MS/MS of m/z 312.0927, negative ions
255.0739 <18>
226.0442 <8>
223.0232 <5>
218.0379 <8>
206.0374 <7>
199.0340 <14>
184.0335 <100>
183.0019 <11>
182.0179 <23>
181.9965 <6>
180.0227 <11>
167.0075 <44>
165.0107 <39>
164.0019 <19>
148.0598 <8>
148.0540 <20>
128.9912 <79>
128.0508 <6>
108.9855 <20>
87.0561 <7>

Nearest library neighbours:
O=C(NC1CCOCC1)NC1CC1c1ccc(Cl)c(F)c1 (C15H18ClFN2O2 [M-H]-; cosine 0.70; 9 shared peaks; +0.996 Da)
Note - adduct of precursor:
[M-H]-
Formula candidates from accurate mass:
C15H21ClNO2P (+0.4 ppm), C14H17ClFN3O2 (+2.1 ppm), C12H16FN5O2S (-2.9 ppm), C9H18Cl2FN7 (+4.8 ppm), C9H17ClF5N3O (+6.2 ppm); 45 CHNOPSFCl formulas within 10 ppm
Suggest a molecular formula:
C14H17ClFN3O2
Structure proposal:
CNC(=O)NCCC(=O)NC1CC1c1ccc(Cl)c(F)c1
MS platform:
Bruker timsTOF Pro 2
Energy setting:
40 eV
Collision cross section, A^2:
183.0
